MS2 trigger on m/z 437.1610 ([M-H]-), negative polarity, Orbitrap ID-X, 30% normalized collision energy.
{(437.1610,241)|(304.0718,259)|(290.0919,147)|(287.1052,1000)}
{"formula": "C26H22N4O3", "fragments": "290.0919 C17H12N3O2-", "smiles": "Cc1noc(C)c1-c1cnc2c(-c3ccc(C(=O)O)cc3)cn(C(C)c3ccccn3)c2c1"}
